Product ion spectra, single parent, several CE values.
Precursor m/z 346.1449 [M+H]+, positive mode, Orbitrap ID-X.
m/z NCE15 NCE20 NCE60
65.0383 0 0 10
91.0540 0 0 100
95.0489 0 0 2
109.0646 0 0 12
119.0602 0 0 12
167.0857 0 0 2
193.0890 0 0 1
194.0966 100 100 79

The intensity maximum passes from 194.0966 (C14H12N+) at low energy to 91.0540 (C7H7+) at high energy.
Question: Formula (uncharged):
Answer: C22H19NO3
Question: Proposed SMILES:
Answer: COC(=O)c1ccccc1OC(=Nc1ccc(C)cc1)c1ccccc1
Question: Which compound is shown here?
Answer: methyl 2-[[(4-methylphenyl)imino](phenyl)methoxy]benzoate
